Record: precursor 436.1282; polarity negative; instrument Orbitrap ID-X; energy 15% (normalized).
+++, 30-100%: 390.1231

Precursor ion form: [M+HCOO]-. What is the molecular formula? C19H22ClN3O4. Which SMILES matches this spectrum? COCC1(O)CCN(C(=O)Nc2ccnc(Oc3ccccc3Cl)c2)CC1.
